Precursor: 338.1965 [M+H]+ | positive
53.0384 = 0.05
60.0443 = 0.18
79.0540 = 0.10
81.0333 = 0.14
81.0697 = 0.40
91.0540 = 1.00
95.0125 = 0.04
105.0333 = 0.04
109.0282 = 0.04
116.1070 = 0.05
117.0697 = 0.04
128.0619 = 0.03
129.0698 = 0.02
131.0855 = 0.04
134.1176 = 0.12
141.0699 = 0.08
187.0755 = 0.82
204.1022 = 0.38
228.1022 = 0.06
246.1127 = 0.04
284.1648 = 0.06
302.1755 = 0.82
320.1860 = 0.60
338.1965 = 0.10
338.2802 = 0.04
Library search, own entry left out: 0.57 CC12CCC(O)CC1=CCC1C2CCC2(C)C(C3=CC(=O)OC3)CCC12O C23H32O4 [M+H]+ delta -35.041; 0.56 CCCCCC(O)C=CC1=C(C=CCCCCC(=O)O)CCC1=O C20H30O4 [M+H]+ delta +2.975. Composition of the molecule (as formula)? C18H27NO5. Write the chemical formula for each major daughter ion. 320.1860 C18H26NO4+, 302.1755 C18H24NO3+, 187.0755 C12H11O2+, 91.0540 C7H7+, 81.0697 C6H9+. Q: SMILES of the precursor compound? CC(C)(O)CC(CO)NC(=O)CC(O)CC(=O)Cc1ccccc1. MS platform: Orbitrap ID-X. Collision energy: merged NCE 15/20/60.
